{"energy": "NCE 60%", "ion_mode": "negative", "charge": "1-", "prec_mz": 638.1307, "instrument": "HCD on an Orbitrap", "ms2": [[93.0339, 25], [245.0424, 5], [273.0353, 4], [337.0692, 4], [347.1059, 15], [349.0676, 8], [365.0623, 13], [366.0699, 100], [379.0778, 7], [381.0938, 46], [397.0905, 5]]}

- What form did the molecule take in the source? [M+HCOO]-
- What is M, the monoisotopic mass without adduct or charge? 593.1331
- Elemental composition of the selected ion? C35H28NO7S2-
- Identify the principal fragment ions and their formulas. 397.0905 C25H17O3S-, 337.0692 C23H13OS-, 93.0339 C6H5O-
- Molecular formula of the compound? C34H27NO5S2
- Unsaturation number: 22
- What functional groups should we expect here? amide, ketone, methoxy, benzene ring, thiophene
- Deduced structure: COc1ccc(C(=O)c2ccccc2-c2ccc3c(c2)S(=O)(=O)Cc2cc(C(=O)NCc4ccc(C)cc4)sc2-3)cc1
